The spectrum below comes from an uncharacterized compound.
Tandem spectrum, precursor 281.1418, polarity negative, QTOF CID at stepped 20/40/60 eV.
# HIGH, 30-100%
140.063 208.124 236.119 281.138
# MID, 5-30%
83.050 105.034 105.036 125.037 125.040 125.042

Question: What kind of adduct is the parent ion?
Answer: [M-H]-
Question: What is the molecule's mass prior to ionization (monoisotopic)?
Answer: 282.1492
Question: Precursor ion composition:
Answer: C13H18FN4O2-
Question: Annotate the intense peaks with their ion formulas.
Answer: 236.119 C12H15FN3O-; 208.124 C11H15FN3-; 140.063 C6H7FN3-
Question: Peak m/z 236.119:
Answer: C12H15FN3O-
Question: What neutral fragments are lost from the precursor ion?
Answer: CH3NO (formamide (or NH3 + CO)) to 236.119
Question: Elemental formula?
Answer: C13H19FN4O2
Question: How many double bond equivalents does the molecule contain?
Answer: 6
Question: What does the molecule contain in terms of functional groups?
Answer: amide; alcohol; aniline nitrogen; piperidine; pyrimidine; aryl fluoride
Question: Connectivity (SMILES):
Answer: C(N)(=O)C(O)C1CCN(c2ncnc(CC)c2F)CC1
